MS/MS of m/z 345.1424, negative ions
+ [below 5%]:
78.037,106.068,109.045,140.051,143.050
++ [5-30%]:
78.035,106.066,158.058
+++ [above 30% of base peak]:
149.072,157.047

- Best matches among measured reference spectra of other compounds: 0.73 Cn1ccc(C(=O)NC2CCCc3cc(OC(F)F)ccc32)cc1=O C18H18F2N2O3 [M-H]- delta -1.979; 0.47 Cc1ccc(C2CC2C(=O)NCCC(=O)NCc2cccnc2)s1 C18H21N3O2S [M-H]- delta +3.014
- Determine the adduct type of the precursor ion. [M-H]-
- Formula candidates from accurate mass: C19H20F2N2O2 (+1.1 ppm), C14H18N8O3 (-1.5 ppm), C12H27ClN2O7 (-2.9 ppm), C22H19FN2O (+4.4 ppm); 65 CHNOPSFCl formulas within 10 ppm
- What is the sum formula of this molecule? C19H20F2N2O2
- Substructure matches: amide; benzene ring; pyridine
- Structure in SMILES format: CCc1cnccc1C(=O)NC1CCCc2cc(OC(F)F)ccc21
- Instrument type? Bruker timsTOF Pro 2
- CE: 40 eV
- Collision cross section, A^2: 183.7
